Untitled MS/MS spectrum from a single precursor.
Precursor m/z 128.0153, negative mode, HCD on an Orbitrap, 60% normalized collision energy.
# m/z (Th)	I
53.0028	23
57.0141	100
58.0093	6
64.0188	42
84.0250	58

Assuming [M-H]-, what neutral mass results? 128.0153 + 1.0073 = 129.0226 Da.
Only C5H4FNO2 is consistent with the accurate mass at 5 ppm (-0.2 ppm, RDBE 4).
Peak-by-peak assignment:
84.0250 C4H3FN-, loss of carbon dioxide (CO2)
64.0188 C4H2N-, loss of CHFO2
Name: 4-fluoro-1H-pyrrole-2-carboxylic acid; Formula: C5H4FNO2; SMILES: O=C(O)c1cc(F)c[nH]1
